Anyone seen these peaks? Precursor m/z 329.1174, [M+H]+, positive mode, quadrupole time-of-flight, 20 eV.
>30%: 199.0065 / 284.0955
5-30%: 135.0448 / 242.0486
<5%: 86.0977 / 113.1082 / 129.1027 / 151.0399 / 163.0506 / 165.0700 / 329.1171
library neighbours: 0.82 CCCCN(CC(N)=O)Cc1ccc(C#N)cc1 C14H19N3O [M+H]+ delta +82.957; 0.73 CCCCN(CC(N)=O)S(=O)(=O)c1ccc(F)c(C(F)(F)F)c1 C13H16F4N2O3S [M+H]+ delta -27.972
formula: C14H20N2O5S
fragments: 284.0955 C13H18NO4S+; 242.0486 C10H12NO4S+; 199.0065 C8H7O4S+; 135.0448 C8H7O2+
smiles: CCCCN(CC(N)=O)S(=O)(=O)c1ccc2c(c1)OCCO2
